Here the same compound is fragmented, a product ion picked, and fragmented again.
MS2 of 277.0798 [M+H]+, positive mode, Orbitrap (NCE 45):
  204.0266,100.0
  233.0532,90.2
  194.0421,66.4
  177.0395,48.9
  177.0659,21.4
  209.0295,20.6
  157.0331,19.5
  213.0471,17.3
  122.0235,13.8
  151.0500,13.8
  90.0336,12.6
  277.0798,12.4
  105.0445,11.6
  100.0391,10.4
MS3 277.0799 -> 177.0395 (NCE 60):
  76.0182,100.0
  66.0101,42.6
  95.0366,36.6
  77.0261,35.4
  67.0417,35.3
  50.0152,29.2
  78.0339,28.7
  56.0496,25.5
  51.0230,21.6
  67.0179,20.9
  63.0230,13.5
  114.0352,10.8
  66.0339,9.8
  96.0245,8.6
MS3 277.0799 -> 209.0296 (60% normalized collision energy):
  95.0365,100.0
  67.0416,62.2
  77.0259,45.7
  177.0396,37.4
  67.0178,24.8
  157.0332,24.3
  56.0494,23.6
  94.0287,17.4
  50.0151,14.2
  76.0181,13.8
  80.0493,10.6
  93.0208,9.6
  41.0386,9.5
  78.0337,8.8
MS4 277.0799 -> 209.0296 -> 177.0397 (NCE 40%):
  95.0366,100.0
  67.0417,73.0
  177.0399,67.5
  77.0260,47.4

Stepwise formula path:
C11H12F3N2O3+ -(C4H6NO2)-> C7H6F3NO+
Q: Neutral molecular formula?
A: C11H11F3N2O3
Q: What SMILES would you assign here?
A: O=C(c1ccnc(OCC(F)(F)F)c1)N1CC(O)C1
